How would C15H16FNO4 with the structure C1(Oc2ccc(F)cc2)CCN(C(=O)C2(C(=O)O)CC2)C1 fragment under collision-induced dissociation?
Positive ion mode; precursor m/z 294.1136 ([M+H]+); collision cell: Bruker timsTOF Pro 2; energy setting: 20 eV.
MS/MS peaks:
Mass & Int. & Ion \\
97.0287 & 47 & C5H5O2+ \\
113.0234 & 24 & C5H5O3+ \\
114.0551 & 28 & C5H8NO2+ \\
163.0561 & 44 & C10H8FO+ \\
182.0978 & 18 & C10H13FNO+ \\
208.0773 & 32 & C11H11FNO2+ \\
276.1036 & 100 & C15H15FNO3+ \\
294.1143 & 53 & C15H17FNO4+ \\
Collision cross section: 166.3
